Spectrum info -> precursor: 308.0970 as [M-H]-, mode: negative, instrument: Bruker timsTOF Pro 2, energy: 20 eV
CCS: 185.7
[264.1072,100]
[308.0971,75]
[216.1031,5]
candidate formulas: C12H20FNO5S (-1.1 ppm), C10H14F3N5O3 (-1.9 ppm), C15H19NO4S (+2.6 ppm), C15H20ClN3S (-7.7 ppm); 42 CHNOPSFCl formulas within 10 ppm
formula: C15H19NO4S
smiles: CSC1(CNC(=O)c2ccc(C(=O)O)cc2)CCOCC1
